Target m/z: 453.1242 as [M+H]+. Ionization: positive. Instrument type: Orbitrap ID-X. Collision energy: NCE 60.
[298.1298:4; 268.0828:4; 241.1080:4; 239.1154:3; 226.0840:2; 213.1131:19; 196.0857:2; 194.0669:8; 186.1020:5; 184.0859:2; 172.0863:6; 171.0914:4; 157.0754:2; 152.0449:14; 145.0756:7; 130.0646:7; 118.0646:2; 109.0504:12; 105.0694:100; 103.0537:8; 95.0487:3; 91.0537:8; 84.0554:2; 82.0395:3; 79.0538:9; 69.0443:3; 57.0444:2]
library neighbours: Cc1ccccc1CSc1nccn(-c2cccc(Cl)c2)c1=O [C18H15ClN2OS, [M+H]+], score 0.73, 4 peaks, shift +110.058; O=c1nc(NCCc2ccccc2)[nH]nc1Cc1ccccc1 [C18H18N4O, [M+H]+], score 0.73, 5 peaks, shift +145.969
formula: C22H18ClFN6O2
precursor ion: C22H19ClFN6O2+
fragments: 105.0694 C8H9+; 91.0537 C7H7+; 79.0538 C6H7+
smiles: Cn1c(=O)c2c(n(C)c1=O)n1c(-c3c(F)cccc3Cl)nnc1n2CCc1ccccc1
